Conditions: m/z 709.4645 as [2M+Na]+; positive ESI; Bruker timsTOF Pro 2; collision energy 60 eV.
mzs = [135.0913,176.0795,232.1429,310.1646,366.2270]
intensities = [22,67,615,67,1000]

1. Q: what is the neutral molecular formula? C19H29N5O
2. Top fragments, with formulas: 366.2270 C19H29N5NaO+, 310.1646 C15H21N5NaO+, 232.1429 C11H19N3NaO+, 176.0795 C7H11N3NaO+
3. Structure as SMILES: CC(C)c1cc(C(=O)NC2CCCc3c2cnn3C)nn1C(C)(C)C
